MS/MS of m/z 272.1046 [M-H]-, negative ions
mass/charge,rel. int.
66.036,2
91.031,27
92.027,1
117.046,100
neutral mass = 273.1113
formula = C14H15N3O3
fragments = 117.046 C7H5N2-
smiles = C1CN(C(=O)c2ccc3nccn3c2)CC1(C)C(=O)O
instrument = Bruker timsTOF Pro 2
collision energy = 60 eV
ccs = 163.7
